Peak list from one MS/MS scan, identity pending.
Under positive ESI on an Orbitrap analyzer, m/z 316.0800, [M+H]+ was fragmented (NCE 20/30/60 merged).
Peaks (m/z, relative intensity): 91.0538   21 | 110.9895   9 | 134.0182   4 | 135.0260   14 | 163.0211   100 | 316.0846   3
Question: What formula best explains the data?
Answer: C17H14FNO2S
Question: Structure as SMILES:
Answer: O=C(Cc1ccc(F)cc1)NCc1ccc(-c2cccs2)o1
